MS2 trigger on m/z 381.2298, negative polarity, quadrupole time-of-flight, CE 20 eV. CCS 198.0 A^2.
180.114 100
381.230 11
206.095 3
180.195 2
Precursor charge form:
[M-H]-
Determine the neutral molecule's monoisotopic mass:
382.2369
Possible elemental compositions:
C22H30N4O2 (+0.5 ppm), C15H30N10S (-1.3 ppm), C17H33F3N4S (-1.9 ppm), C17H31ClN8 (+2.8 ppm), C21H34O6 (+4.0 ppm); 41 CHNOPSFCl formulas within 10 ppm
Neutral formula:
C22H30N4O2
Substructure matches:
urea; benzene ring
In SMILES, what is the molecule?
CCc1n[nH]c(=O)c(CNC(=O)NC2c3ccccc3CCCC2C)c1CC
